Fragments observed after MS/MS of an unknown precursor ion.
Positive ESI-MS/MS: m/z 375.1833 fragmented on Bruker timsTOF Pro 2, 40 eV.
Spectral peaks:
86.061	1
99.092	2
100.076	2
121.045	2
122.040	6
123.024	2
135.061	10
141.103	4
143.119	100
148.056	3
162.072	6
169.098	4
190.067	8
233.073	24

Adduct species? [M+H]+. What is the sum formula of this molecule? C19H23FN4O3. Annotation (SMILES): O=C(NCCc1coc(-c2ccc(F)cc2)n1)N1CCN2CCOCC2C1.
